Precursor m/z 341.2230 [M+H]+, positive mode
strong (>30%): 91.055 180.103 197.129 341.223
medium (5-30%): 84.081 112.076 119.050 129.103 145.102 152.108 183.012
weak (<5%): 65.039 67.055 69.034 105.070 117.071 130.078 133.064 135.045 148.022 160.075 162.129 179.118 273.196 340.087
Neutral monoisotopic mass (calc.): 340.2151. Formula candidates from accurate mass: C21H28N2O2 (+1.9 ppm), C11H26F2N8O2 (+3.1 ppm), C11H29FN8OS (-3.5 ppm), C16H26F2N6 (-8.8 ppm); 30 CHNOPSFCl formulas within 10 ppm. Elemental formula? C21H28N2O2. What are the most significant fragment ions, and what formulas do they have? 197.129 C10H17N2O2+; 180.103 C10H14NO2+; 91.055 C7H7+. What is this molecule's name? 1-cyclopropanecarbonyl-N-(1-cyclopropyl-2-phenylethyl)piperidine-3-carboxamide. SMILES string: O=C(NC(Cc1ccccc1)C1CC1)C1CCCN(C(=O)C2CC2)C1. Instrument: Bruker timsTOF Pro 2. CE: stepped 20/40/60 eV. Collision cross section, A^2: 179.7.
